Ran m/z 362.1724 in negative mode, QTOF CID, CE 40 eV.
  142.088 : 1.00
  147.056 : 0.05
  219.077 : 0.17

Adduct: [M-H]-
Neutral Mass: 363.1794
Formula: C18H25N3O5
Smiles: COCC(=O)Nc1cccc(CNC(=O)N2CCC(C(=O)O)C(C)C2)c1
